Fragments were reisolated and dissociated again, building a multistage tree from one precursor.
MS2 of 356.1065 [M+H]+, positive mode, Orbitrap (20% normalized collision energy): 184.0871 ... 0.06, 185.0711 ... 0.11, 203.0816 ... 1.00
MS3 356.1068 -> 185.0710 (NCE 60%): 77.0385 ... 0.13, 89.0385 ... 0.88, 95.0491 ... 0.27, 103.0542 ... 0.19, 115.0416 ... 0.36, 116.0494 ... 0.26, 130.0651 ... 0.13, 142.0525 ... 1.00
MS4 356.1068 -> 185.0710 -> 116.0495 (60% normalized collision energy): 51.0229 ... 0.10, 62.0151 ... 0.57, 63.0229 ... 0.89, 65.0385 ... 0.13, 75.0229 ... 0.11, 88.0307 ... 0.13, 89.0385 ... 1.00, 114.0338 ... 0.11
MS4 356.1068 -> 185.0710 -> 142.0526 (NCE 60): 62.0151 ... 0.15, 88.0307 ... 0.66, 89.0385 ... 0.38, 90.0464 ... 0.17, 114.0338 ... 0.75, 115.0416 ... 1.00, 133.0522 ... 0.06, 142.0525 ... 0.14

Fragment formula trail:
C18H18N3O3S+ -(C7H9NO2S)-> C11H9N2O+ -(C2H3O)-> C9H6N2+
Formula	C18H17N3O3S
Smiles	Cc1ccc(S(=O)(=O)NC(=O)c2cc(C)n(-c3ccccc3)n2)cc1
